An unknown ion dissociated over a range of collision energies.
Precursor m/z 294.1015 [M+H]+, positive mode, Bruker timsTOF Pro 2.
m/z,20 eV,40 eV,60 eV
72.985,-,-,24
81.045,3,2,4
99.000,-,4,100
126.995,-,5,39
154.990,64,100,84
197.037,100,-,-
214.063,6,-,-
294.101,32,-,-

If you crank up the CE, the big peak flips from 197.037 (C10H10ClO2+) to 99.000 (C5H4Cl+).
FRAGMENTS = 197.037 C10H10ClO2+; 154.990 C7H4ClO2+; 126.995 C6H4ClO+; 99.000 C5H4Cl+
FORMULA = C14H16ClN3O2
SMILES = CC(C)Oc1ccc(C(=O)NCc2ncc[nH]2)c(Cl)c1
